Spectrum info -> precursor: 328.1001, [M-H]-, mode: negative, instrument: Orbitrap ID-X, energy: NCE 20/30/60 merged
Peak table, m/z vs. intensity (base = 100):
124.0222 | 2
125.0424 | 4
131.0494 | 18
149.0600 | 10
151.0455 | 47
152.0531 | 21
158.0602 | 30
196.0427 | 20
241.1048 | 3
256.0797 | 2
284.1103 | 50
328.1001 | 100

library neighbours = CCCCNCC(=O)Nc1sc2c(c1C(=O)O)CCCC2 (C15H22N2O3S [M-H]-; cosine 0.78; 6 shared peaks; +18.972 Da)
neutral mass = 329.1086
formula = C18H19NO3S
fragments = 284.1103 C17H18NOS-; 196.0427 C9H10NO2S-; 152.0531 C8H10NS-; 151.0455 C8H9NS-; 131.0494 C9H7O-
groups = carboxylic acid; amide; benzene ring; thiophene
smiles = c1cccc(CCC(=O)Nc2sc3c(c2C(=O)O)CCCC3)c1
name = 2-[(3-phenylpropanoyl)amino]-4,5,6,7-tetrahydro-1-benzothiophene-3-carboxylic acid
